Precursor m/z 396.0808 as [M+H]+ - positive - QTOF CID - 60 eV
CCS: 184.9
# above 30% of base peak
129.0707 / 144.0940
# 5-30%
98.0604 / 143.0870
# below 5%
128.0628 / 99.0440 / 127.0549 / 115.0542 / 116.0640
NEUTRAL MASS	395.0732
PRECURSOR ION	C18H23BrNO4+
FRAGMENTS	144.0940 C11H12+; 129.0707 C10H9+; 98.0604 C5H8NO+
FORMULA	C18H22BrNO4
RDBE	8
GROUPS	carboxylic acid, amide, benzene ring, aryl bromide
SMILES	O=C(O)C1(C(=O)NC2CCCCc3cc(Br)ccc32)CCOCC1
NAME	4-({2-bromo-6,7,8,9-tetrahydro-5H-benzo[7]annulen-5-yl}carbamoyl)oxane-4-carboxylic acid
